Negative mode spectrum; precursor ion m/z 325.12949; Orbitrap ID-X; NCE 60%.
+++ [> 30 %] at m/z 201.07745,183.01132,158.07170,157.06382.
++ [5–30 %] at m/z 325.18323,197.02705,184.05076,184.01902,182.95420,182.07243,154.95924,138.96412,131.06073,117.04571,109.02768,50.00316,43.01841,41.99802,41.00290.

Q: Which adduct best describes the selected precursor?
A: [M-H]-
Q: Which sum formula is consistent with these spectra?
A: C17H18N4O3
Q: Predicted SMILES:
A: NC(=O)c1ccn(-c2ccc(NC(=O)C3CC4CCC3O4)cc2)n1
